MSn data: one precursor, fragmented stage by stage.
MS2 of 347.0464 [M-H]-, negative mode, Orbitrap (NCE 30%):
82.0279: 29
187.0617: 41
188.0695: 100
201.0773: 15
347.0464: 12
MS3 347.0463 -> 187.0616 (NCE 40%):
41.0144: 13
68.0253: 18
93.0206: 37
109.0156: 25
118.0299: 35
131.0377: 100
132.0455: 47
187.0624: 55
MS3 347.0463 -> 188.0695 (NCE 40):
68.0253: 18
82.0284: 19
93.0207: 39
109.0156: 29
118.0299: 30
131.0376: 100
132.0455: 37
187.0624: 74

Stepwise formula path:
C16H13Cl2N4O- -(C7H6Cl2)-> C9H7N4O-
C16H13Cl2N4O- -(C7H5Cl2)-> C9H8N4O-
{"formula": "C16H14Cl2N4O", "smiles": "Clc1cccc(Cl)c1COc1cccc(CNc2ncn[nH]2)c1"}
